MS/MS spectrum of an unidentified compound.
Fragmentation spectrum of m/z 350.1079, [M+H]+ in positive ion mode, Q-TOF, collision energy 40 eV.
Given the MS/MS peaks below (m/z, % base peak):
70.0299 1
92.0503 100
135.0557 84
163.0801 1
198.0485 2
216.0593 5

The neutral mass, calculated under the [M+H]+ assumption, is 350.1079 - 1.0073 = 349.1006 Da.
Candidates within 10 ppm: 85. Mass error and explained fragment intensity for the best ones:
C12H14F3N5O4 +2.4 ppm, 100%
C17H17ClFN3O2 +3.7 ppm, 100%
C10H19N7O3S2 +4.4 ppm, 100%
C10H11F4N9O -4.7 ppm, 100%
The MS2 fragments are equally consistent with C17H17ClFN3O2 and with C12H14F3N5O4; C17H17ClFN3O2 is the formula (+3.7 ppm, RDBE 10).
Fragment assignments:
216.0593 C10H12ClFNO+, loss of C7H6N2O
135.0557 C7H7N2O+, loss of C10H11ClFNO
Fragment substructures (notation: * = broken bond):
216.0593 *N1CCOC(c2ccc(F)c(Cl)c2)C1
135.0557 *C(=O)NCc1ccccn1
Everything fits O=C(NCc1ccccn1)N1CCOC(c2ccc(F)c(Cl)c2)C1, a C17H17ClFN3O2 molecule.
